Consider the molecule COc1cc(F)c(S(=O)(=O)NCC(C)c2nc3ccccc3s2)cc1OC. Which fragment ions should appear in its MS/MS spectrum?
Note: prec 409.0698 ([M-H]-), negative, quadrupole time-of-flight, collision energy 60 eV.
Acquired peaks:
102.034 (32); 116.051 (29); 134.007 (387) "C7H4NS-";
160.023 (149) "C9H6NS-"; 162.038 (1000) "C9H8NS-"; 163.037 (22)
